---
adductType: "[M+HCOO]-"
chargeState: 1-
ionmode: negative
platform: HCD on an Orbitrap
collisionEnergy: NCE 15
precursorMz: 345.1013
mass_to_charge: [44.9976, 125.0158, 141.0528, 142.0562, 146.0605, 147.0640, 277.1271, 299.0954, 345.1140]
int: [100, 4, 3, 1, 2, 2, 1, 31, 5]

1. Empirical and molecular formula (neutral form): C17H17ClN2O
2. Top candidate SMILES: O=C(Cc1ccc(Cl)cc1)NCc1cncc(C2CC2)c1
